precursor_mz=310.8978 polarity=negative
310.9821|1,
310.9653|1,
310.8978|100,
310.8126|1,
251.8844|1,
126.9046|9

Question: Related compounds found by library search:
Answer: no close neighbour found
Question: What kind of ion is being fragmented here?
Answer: [M-H]-
Question: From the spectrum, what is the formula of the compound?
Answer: C8H6ClIO3
Question: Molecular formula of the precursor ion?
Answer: C8H5ClIO3-
Question: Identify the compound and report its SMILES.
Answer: COC(=O)c1cc(Cl)c(O)c(I)c1
Question: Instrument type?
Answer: Orbitrap ID-X
Question: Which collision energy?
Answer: 20% (normalized)
